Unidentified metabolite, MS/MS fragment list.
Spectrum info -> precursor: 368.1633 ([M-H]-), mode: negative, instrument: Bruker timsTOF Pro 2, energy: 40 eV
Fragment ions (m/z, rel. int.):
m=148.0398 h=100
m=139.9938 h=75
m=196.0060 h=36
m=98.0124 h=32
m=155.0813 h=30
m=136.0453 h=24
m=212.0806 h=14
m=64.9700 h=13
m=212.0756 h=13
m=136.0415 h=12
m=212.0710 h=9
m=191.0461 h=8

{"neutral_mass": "369.1722", "formula": "C17H27N3O4S", "groups": "amide, sulfonamide, benzene ring", "smiles": "CCN(CC)S(=O)(=O)c1ccc(C(=O)N(CC(N)=O)C(C)(C)C)cc1"}
